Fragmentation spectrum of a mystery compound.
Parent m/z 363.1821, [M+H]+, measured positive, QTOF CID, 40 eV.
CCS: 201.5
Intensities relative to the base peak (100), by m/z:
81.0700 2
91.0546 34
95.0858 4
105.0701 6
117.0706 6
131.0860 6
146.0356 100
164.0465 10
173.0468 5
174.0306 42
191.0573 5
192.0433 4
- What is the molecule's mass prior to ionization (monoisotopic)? 362.1743
- Label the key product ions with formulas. 174.0306 C8H4N3O2+, 146.0356 C7H4N3O+, 91.0546 C7H7+
- Fragment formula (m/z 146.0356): C7H4N3O+
- Molecular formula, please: C21H22N4O2
- Functional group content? amide, benzene ring, pyridine, pyrimidine
- Proposed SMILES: O=C(NCC1CCC(c2ccccc2)CC1)c1cc2c(=O)[nH]cnc2cn1
